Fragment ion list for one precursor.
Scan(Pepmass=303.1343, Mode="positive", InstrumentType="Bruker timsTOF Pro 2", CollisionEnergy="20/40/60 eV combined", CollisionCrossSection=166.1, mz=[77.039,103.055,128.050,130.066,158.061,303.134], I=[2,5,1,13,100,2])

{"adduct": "[M+H]+", "formula": "C16H18N2O4", "smiles": "Cn1cc(C(=O)N2CCOCC2CC(=O)O)c2ccccc21"}
